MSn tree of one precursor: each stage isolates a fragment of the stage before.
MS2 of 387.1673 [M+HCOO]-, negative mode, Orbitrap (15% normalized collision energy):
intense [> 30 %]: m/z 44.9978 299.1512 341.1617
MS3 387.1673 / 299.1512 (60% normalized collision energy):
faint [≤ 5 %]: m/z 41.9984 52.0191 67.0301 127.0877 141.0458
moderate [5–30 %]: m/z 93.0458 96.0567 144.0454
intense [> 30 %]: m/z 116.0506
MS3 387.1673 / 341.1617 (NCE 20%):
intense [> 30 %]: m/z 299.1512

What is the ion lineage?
C19H23N4O5-, minus C3H4O3 gives C16H19N4O2-
C19H23N4O5-, minus CH2O2 gives C18H21N4O3-
{"formula": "C18H22N4O3", "name": "(2S)-1-acetyl-N-{[1-(2-methoxyethyl)-1H-pyrazol-4-yl]methyl}-2,3-dihydro-1H-indole-2-carboxamide", "smiles": "c1ccc2c(c1)N(C(C)=O)C(C(=O)NCc1cnn(CCOC)c1)C2"}
